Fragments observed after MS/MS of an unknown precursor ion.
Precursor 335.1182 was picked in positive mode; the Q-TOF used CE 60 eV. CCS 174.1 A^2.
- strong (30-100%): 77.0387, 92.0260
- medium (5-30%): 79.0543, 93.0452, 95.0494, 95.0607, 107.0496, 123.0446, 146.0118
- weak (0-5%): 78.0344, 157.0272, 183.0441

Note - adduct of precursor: [M+H]+. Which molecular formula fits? C15H18N4O3S. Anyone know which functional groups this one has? methoxy; secondary amine; sulfonamide; benzene ring; pyrimidine. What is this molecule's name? 1-(4-methoxybenzenesulfonyl)-N-[(pyrimidin-5-yl)methyl]azetidin-3-amine. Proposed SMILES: COc1ccc(S(=O)(=O)N2CC(NCc3cncnc3)C2)cc1.
